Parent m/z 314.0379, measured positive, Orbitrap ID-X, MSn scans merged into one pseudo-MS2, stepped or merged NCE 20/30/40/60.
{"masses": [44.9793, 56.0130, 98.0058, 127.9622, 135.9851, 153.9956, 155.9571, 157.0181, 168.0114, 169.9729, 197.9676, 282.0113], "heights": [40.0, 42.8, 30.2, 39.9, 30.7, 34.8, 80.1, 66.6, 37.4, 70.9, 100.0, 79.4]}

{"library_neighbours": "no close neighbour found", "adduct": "[M+H]+", "neutral_mass": "313.0303", "candidate_formulas": "C10H11N5O3S2 (+0.9 ppm), C18H7N3OS (-1.1 ppm), C11H4FN9S (+3.8 ppm); 37 CHNOPSFCl formulas within 5 ppm", "formula": "C10H11N5O3S2", "name": "methyl 3-({[(1-methyl-1H-tetraazol-5-yl)sulfanyl]acetyl}amino)-2-thiophenecarboxylate", "smiles": "Cn1nnnc1SCC(=O)Nc1ccsc1C(=O)OC"}
